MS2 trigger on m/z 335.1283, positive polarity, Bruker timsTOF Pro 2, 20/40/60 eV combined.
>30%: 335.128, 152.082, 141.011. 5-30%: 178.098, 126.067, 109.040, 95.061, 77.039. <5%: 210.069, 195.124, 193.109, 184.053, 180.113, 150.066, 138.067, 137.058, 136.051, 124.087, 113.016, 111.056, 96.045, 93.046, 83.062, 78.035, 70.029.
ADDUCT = [M+H]+
CANDIDATE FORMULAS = C13H20ClFN4O3 (+0.7 ppm), C16H19ClN4O2 (+4.1 ppm), C16H18F4O3 (+5.4 ppm), C13H20ClF5N2 (-7.5 ppm); 73 CHNOPSFCl formulas within 10 ppm
FORMULA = C16H19ClN4O2
DIAGNOSTIC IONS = 77.039 = phenyl
SMILES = COc1ccnc(N2CCN(Cc3cc(O)cc(Cl)c3)CC2)n1
